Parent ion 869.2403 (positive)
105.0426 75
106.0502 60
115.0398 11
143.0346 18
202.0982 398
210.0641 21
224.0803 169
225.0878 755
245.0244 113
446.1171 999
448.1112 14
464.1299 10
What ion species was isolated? [2M+Na]+. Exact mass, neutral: 423.1253. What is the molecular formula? C22H21N3O4S. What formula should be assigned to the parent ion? C44H42N6NaO8S2+. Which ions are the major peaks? 245.0244 C11H10NaO3S+; 105.0426 C4H6N2Na+. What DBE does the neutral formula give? 14. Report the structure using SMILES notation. COc1ccc(S(=O)(=O)Nc2c(C)n(C)n(-c3ccccc3)c2=O)c2ccccc12. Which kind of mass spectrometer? Bruker timsTOF Pro 2. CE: 60 eV. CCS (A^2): 289.6.
